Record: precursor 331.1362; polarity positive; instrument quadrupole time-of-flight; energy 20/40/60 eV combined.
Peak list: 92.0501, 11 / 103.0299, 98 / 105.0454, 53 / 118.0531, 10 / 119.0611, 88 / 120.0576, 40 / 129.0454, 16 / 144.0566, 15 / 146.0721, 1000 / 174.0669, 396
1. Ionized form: [M+H]+
2. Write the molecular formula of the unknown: C17H16F2N4O
3. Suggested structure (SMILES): CN(CC(=O)NCCc1cc(F)cc(F)c1)c1ccc(C#N)cn1
4. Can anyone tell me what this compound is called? 2-[(5-cyanopyridin-2-yl)(methyl)amino]-N-[2-(3,5-difluorophenyl)ethyl]acetamide
